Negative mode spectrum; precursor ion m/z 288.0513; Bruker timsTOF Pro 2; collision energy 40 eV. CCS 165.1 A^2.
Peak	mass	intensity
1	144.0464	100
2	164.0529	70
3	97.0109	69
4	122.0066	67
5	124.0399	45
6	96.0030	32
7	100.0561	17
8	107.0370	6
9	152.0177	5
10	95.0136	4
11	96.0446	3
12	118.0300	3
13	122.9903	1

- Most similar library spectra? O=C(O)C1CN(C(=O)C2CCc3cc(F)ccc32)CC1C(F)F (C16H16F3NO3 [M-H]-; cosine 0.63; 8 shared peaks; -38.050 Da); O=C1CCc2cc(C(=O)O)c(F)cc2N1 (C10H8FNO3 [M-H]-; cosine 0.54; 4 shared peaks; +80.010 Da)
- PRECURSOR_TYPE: [M-H]-
- Neutral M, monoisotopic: 289.0584
- Molecular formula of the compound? C12H13F2NO3S
- Write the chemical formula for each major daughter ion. 164.0529 C6H8F2NO2-, 144.0464 C6H7FNO2-, 124.0399 C6H6NO2-, 122.0066 C6H4NS-, 100.0561 C5H7FN-
- Substructures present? carboxylic acid; amide; pyrrolidine; thiophene
- Which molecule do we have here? rac-(3R,4R)-4-(difluoromethyl)-1-[2-(thiophen-2-yl)acetyl]pyrrolidine-3-carboxylic acid
- In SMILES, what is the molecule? O=C(O)C1CN(C(=O)Cc2cccs2)CC1C(F)F
